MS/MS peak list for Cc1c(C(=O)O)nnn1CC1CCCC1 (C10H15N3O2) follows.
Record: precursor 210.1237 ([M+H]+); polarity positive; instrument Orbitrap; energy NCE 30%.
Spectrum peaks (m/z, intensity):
strong (>30%): 83.0852 128.0451 55.0540 110.0346
medium (5-30%): 210.1238 67.0539 124.1118 42.0337 69.0080
weak (<5%): 136.1119 83.0124 54.0336
